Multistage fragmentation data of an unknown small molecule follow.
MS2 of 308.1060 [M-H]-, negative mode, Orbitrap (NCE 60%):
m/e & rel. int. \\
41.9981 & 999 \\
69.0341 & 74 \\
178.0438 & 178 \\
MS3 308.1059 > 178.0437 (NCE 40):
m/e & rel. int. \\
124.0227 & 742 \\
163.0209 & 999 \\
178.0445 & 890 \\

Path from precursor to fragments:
C16H19ClNO3- -(C6H10O3)-> C10H9ClN-
formula: C16H20ClNO3
smiles: O=C(NCC1(O)CCOCC1)C1(c2ccc(Cl)cc2)CC1
